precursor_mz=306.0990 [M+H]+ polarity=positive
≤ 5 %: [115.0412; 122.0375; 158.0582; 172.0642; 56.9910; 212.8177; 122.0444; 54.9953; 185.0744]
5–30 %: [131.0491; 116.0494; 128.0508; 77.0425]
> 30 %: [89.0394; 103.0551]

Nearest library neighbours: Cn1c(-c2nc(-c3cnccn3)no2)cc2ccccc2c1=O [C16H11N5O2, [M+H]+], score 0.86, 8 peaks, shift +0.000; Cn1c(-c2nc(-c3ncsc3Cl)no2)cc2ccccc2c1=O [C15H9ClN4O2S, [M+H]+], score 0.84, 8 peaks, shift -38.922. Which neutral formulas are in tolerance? C16H11N5O2 (+1.5 ppm), C10H17Cl2N7 (-1.7 ppm), C11H12ClN9 (+4.3 ppm), C7H18Cl2FN7O (-5.5 ppm); 47 CHNOPSFCl formulas within 10 ppm. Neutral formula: C16H11N5O2. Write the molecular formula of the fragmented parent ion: C16H12N5O2+. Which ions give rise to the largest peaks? 128.0508 C9H6N+, 116.0494 C8H6N+, 115.0412 C8H5N+. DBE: 14. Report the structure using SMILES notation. Cn1c(-c2nc(-c3ccncn3)no2)cc2ccccc2c1=O. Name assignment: 2-methyl-3-[3-(pyrimidin-4-yl)-1,2,4-oxadiazol-5-yl]-1,2-dihydroisoquinolin-1-one. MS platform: Bruker timsTOF Pro 2. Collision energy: 60 eV. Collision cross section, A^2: 171.4.
